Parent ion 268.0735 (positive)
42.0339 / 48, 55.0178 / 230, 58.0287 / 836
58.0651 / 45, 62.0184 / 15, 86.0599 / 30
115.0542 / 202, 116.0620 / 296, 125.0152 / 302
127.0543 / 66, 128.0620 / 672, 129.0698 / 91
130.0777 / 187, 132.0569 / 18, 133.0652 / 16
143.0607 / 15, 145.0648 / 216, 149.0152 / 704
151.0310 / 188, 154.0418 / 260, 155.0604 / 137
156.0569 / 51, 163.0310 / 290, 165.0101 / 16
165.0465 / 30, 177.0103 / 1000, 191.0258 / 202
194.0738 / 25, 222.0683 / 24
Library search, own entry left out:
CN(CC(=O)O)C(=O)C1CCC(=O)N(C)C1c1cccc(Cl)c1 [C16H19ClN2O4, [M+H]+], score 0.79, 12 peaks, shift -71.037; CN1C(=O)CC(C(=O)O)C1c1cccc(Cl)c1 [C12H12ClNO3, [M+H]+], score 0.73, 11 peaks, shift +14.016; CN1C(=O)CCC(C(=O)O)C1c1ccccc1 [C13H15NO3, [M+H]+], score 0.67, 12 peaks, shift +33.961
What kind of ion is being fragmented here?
[M+H]+
Candidate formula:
C13H14ClNO3
SMILES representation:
CN1C(=O)CCC(C(=O)O)C1c1cccc(Cl)c1
Instrument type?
Orbitrap ID-X
Collision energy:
60% (normalized)
